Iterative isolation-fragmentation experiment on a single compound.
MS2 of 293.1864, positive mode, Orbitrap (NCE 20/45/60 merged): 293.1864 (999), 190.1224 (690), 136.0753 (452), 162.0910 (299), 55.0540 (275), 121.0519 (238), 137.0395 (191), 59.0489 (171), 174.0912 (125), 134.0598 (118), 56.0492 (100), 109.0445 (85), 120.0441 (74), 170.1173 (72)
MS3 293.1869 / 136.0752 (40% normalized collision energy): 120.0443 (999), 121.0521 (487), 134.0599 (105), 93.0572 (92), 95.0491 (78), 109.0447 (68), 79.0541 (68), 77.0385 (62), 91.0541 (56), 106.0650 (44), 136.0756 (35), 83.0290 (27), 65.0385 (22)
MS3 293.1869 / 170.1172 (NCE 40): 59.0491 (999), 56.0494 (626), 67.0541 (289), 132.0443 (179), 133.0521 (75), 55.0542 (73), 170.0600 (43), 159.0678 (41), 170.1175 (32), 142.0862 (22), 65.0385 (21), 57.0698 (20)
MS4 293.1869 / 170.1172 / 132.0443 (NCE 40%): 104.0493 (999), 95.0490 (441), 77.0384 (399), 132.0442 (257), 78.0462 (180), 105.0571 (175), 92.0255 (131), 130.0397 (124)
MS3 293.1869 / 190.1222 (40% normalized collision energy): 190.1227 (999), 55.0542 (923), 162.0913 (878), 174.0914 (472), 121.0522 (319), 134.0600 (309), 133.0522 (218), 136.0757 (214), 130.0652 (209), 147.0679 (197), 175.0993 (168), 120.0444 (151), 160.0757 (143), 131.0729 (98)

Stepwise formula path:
C16H25N2O3+, minus C8H15NO2 gives C8H10NO+
C16H25N2O3+, minus C7H9NO gives C9H16NO2+, minus CH10O gives C8H6NO+
C16H25N2O3+, minus C4H9NO2 gives C12H16NO+
{"adduct": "[M+H]+", "formula": "C16H24N2O3", "smiles": "COc1ccccc1N1CCC(NC(=O)C(C)OC)CC1"}
